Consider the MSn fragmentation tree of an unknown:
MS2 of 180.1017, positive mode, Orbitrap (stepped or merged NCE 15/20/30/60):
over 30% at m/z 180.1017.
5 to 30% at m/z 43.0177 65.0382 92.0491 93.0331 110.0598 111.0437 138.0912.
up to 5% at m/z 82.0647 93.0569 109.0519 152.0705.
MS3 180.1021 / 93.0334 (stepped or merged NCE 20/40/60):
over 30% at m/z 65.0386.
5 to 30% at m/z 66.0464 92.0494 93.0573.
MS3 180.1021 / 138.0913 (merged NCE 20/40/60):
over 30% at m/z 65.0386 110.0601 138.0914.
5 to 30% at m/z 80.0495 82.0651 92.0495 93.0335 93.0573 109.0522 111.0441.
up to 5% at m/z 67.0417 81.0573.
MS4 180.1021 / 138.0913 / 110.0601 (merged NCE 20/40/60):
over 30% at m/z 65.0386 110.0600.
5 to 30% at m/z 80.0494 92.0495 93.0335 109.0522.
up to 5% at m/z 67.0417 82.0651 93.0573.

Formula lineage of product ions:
C10H14NO2+, minus C4H9NO gives C6H5O+
C10H14NO2+, minus C2H2O gives C8H12NO+, minus C2H4 gives C6H8NO+
The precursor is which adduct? [M+H]+. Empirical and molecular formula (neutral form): C10H13NO2. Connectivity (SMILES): CCOc1ccc(NC(C)=O)cc1. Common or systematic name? phenacetin.
